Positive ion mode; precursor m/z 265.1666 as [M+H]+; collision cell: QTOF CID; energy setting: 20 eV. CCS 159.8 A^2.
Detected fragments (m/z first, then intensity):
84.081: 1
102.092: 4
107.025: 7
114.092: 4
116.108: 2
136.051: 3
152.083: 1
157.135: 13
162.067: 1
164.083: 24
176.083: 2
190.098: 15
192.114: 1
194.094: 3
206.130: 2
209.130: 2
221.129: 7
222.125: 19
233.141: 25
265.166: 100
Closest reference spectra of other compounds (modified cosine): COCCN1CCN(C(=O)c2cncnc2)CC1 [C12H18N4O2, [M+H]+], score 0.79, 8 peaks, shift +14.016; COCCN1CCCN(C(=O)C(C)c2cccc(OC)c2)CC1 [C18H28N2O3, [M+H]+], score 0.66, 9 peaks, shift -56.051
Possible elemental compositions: C10H21FN4O3 (-1.7 ppm), C13H20N4O2 (+2.6 ppm), C12H25ClN2O2 (-4.3 ppm), C12H24O6 (+7.7 ppm); 7 CHNOPSFCl formulas within 10 ppm
Which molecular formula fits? C13H20N4O2
Formula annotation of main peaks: 233.141 C12H17N4O+; 222.125 C11H16N3O2+; 190.098 C10H12N3O+; 164.083 C8H10N3O+; 157.135 C8H17N2O+; 114.092 C6H12NO+; 107.025 C5H3N2O+; 102.092 C5H12NO+
Determine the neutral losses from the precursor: CH4O (methanol) to 233.141
Write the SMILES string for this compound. COCCN1CCCN(C(=O)c2cncnc2)CC1
